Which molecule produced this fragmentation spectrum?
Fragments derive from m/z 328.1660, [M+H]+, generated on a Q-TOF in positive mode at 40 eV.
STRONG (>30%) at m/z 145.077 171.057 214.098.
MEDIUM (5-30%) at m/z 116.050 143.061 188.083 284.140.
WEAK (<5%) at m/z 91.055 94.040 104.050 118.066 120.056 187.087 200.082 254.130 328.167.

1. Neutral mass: 327.1583
2. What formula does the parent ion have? C18H22N3O3+
3. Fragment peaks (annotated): 214.098 C12H12N3O+, 171.057 C10H7N2O+, 145.077 C9H9N2+
4. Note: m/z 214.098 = C12H12N3O+
5. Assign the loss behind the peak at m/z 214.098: C6H10O2
6. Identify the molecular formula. C18H21N3O3
7. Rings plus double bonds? 10
8. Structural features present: amide, alcohol, benzene ring, imidazole
9. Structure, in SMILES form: O=C(NC1CC(O)C12CCOCC2)c1cncn1-c1ccccc1
